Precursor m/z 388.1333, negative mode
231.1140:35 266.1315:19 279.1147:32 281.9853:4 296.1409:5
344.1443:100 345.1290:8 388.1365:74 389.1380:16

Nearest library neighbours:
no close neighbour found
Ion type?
[M-H]-
Monoisotopic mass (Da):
389.1409
Possible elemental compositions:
C19H23N3O4S (-0.9 ppm), C19H29ClFNS2 (-2.1 ppm), C10H22F2N7O5P (+4.5 ppm), C20H21F2N3OS (+8.3 ppm), C10H19F4N9OS (+9.3 ppm); 112 CHNOPSFCl formulas within 10 ppm
Q: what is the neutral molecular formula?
C19H23N3O4S
Formula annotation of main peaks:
345.1290 C18H21N2O3S-; 344.1443 C18H22N3O2S-; 296.1409 C17H18N3O2-; 279.1147 C17H15N2O2-; 266.1315 C16H16N3O-
Any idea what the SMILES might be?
CSC1(CNC(=O)c2ccc(-n3ncc(C(=O)O)c3C)cc2)CCOCC1
MS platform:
Bruker timsTOF Pro 2
Energy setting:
stepped 20/40/60 eV
Collision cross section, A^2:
213.3
